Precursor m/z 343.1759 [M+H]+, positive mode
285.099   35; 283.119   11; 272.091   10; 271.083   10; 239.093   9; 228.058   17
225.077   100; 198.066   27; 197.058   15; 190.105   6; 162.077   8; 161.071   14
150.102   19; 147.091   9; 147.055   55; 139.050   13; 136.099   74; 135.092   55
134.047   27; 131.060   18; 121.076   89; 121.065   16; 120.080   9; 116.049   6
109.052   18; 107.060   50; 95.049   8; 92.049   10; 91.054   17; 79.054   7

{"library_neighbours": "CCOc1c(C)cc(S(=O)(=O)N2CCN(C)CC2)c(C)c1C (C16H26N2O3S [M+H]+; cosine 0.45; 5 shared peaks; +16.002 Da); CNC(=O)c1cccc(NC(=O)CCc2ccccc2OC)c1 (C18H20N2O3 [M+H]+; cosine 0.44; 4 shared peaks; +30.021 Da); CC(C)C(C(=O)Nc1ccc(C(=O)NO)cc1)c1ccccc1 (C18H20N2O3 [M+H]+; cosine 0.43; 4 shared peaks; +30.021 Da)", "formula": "C18H22N4O3", "smiles": "CCN(c1ccc(NC(=O)c2cnc(C(=O)OC)cn2)cc1)C(C)C", "instrument": "Orbitrap ID-X", "collision_energy": "60% (normalized)"}
